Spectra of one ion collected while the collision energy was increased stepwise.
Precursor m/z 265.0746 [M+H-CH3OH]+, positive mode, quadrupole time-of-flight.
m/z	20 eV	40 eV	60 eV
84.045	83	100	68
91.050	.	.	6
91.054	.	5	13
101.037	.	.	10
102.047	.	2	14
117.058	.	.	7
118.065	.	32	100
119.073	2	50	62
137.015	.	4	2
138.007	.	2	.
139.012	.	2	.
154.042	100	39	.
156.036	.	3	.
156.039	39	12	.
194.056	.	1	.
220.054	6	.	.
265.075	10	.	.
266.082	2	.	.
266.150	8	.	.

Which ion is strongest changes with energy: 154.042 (C8H9ClN+) at the low end, 118.065 (C8H8N+) at the high end.
Question: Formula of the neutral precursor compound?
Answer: C14H17ClN2O3
Question: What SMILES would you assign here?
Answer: COC(CNC(=O)C1CCC(=O)N1)c1cccc(Cl)c1
